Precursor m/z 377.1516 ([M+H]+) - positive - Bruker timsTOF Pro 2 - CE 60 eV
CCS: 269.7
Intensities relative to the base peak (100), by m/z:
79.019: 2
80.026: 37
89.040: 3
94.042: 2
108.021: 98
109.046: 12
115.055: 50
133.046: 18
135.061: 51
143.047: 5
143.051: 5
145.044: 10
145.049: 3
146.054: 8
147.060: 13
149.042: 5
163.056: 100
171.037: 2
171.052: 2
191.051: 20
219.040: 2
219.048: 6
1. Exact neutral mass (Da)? 376.1435
2. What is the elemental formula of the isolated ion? C19H22FN2O5+
3. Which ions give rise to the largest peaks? 191.051 C11H8FO2+, 163.056 C10H8FO+, 147.060 C10H8F+, 146.054 C10H7F+, 145.044 C10H6F+, 109.046 C7H6F+, 108.021 C6H4O2+, 80.026 C5H4O+
4. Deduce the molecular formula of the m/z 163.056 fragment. C10H8FO+
5. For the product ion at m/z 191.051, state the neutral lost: C8H14N2O3
6. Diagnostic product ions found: 109.046 = fluorobenzyl
7. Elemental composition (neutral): C19H21FN2O5
8. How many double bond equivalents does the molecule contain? 10
9. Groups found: amide, benzene ring, morpholine, furan, aryl fluoride
10. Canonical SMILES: CN(CC(=O)N1CCOCC1)C(=O)c1ccc(COc2ccc(F)cc2)o1
